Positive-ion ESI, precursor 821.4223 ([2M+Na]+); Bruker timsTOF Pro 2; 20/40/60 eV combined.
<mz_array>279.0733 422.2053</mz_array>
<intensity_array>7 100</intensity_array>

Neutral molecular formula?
C22H29N3O4
What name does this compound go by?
3-(ethoxymethyl)-N-[(3-{[(furan-2-yl)methyl]carbamoyl}phenyl)methyl]piperidine-1-carboxamide
Resolved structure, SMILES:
CCOCC1CCCN(C(=O)NCc2cccc(C(=O)NCc3ccco3)c2)C1
